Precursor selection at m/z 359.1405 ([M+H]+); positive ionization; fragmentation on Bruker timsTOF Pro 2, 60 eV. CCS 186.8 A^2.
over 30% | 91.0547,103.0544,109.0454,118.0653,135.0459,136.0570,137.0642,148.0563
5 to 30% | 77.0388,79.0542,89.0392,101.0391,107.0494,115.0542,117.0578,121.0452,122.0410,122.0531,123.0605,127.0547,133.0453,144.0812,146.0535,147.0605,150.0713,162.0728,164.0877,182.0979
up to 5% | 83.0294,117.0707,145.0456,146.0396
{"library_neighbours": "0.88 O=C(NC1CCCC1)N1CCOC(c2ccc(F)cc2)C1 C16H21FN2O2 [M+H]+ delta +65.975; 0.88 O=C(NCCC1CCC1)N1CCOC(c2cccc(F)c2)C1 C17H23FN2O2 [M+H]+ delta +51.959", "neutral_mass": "358.1329", "formula": "C19H19FN2O4", "fragments": "148.0563 C9H7FN+, 137.0642 C8H8FN+, 136.0570 C8H7FN+, 118.0653 C8H8N+, 109.0454 C7H6F+", "smiles": "O=C(O)c1cccc(CNC(=O)N2CCOC(c3ccc(F)cc3)C2)c1"}
